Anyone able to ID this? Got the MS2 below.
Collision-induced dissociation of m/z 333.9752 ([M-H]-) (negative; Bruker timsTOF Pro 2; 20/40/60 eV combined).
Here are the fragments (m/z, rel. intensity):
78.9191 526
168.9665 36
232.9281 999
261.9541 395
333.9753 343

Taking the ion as [M-H]-, the neutral mass is 333.9752 + 1.0073 = 334.9825 Da.
Allowing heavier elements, C11H14BrNO4S fits at -0.6 ppm (RDBE 5).
Reading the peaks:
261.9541 C8H9BrNO2S-, loss of C3H4O2
232.9281 C7H6BrO2S-, loss of C4H7NO2
168.9665 C7H6Br-, loss of C4H7NO4S
78.9191 Br-, loss of C11H13NO4S; bromide
These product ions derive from C(C)(C(=O)O)N(C)S(=O)(=O)c1cc(C)cc(Br)c1, molecular formula C11H14BrNO4S.
